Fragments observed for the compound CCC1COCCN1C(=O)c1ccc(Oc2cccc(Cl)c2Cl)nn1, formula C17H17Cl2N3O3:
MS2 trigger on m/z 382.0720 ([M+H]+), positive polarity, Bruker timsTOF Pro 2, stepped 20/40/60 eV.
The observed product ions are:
high (above 30% of base peak): 132.961 [C5H3Cl2+], 182.977, 265.989 [C11H6Cl2N3O+], 266.975, 310.015 [C13H10Cl2N3O2+], 382.072 [C17H18Cl2N3O3+] | mid (5-30%): 144.961 [C6H3Cl2+], 148.008, 159.972, 160.956 [C6H3Cl2O+], 170.964, 172.965, 176.004, 238.972, 284.984, 328.025 [C13H12Cl2N3O3+]
